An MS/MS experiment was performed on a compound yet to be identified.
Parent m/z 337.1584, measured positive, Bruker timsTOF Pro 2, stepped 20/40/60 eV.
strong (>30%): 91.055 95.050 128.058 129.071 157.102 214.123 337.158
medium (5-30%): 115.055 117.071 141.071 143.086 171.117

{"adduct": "[M+H]+", "neutral_mass": "336.1508", "precursor_ion": "C17H25N2O3S+", "fragments": "214.123 C14H16NO+; 157.102 C12H13+; 129.071 C10H9+; 95.050 C6H7O+; 91.055 C7H7+", "diagnostic_ions": "91.055 = benzyl/tropylium", "formula": "C17H24N2O3S", "rdbe": "7", "groups": "urea; benzene ring; pyrrolidine", "smiles": "CS(=O)(=O)CCNC(=O)N1CC(c2ccccc2)C2(CCC2)C1"}
